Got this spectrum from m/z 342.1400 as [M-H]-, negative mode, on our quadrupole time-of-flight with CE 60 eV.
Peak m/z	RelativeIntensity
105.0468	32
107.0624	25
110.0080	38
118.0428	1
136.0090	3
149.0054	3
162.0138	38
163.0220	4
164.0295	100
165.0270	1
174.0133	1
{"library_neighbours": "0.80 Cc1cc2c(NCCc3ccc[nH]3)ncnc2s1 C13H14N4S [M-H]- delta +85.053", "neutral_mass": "343.1467", "candidate_formulas": "C17H21N5OS (+1.7 ppm), C14H27F2NO2S2 (+6.3 ppm), C13H27ClFN3O2S (-6.9 ppm), C9H19F6N5O2 (+8.7 ppm); 48 CHNOPSFCl formulas within 10 ppm", "formula": "C17H21N5OS", "smiles": "C1(CNc2ncnc3sc(C)cc23)CCOC1c1ccnn1CC"}
